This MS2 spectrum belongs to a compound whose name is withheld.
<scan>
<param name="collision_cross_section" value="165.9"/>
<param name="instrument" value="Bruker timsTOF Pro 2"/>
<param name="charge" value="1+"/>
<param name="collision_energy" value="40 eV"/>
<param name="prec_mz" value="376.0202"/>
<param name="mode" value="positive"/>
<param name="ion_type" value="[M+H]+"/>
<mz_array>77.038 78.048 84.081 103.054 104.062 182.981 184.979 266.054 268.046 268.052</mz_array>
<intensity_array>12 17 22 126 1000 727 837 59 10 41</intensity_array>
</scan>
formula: C14H18BrNO4S
smiles: O=C(O)C1CCCN(S(=O)(=O)CCc2ccccc2Br)C1
